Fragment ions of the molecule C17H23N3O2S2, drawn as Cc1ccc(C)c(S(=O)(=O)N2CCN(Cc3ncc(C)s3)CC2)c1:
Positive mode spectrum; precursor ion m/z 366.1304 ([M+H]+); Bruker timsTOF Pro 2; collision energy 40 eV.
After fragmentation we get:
267.1172  1.00
112.0222  0.36
97.0769  0.27
105.0707  0.06
